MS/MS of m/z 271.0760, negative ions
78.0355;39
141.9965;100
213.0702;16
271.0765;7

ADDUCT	[M-H]-
FORMULA	C11H16N2O4S
RDBE	5
SMILES	CCC(C)N(CC(=O)O)S(=O)(=O)c1cccnc1
INSTRUMENT	Bruker timsTOF Pro 2
COLLISION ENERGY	20/40/60 eV combined
CCS	224.3
